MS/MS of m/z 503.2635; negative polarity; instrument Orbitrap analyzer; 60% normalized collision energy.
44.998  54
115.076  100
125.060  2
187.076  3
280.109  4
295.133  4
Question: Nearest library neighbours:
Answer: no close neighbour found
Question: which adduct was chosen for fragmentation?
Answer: [M+HCOO]-
Question: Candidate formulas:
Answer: C23H39F5OS (+2.4 ppm), C27H38O6 (-3.4 ppm), C28H36F2O3 (+4.5 ppm), C17H35N10O3P (+4.7 ppm); 56 CHNOPSFCl formulas within 5 ppm
Question: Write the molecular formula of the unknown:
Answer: C27H38O6
Question: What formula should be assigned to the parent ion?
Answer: C28H39O8-
Question: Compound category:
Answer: Steroids and steroid derivatives / Pregnane steroids
Question: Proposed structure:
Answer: CC(C)(C)CC(=O)OCC(=O)C1(O)CCC2C3CCC4=CC(=O)C=CC4(C)C3C(O)CC21C
Question: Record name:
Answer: prednisolone tebutate
